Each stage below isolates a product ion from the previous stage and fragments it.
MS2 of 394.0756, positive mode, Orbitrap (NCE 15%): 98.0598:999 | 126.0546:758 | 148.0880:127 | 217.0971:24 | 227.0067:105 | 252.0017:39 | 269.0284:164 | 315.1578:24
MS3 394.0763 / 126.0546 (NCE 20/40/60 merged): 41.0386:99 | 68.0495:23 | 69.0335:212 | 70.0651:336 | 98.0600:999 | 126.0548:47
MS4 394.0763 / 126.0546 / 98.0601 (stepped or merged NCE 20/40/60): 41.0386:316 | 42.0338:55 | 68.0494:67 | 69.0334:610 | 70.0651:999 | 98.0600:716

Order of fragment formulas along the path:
C17H21BrN3O3+, minus C11H13BrN2O gives C6H8NO2+, minus CO gives C5H8NO+
Question: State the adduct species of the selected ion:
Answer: [M+H]+
Question: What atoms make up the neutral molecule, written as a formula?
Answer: C17H20BrN3O3
Question: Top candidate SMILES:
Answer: CC(C)C(Oc1ccc(Br)cc1)c1noc(CN2CCCC2=O)n1
